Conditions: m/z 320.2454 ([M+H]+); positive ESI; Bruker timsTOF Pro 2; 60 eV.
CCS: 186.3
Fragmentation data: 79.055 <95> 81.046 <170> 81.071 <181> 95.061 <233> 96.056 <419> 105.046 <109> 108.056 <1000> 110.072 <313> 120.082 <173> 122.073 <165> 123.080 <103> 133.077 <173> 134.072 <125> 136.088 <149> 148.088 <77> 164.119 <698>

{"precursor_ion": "C17H30N5O+", "fragments": "164.119 C9H14N3+; 133.077 C8H9N2+; 120.082 C8H10N+; 110.072 C5H8N3+; 108.056 C5H6N3+; 96.056 C4H6N3+; 95.061 C5H7N2+; 81.071 C6H9+", "formula": "C17H29N5O", "groups": "amide; secondary amine; aniline nitrogen; piperidine; pyrazole", "smiles": "CC(=O)NC1CCC(NC2CCCN(c3ccnn3C)C2)CC1"}
